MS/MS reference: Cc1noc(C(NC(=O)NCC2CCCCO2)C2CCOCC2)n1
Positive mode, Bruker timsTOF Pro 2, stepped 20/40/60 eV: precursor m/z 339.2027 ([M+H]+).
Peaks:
+++ (>30%): 114.092 198.124 97.066
++ (5-30%): 116.108 339.203 79.055 81.071
+ (<5%): 142.087 96.082 77.040
CCS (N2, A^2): 182.7
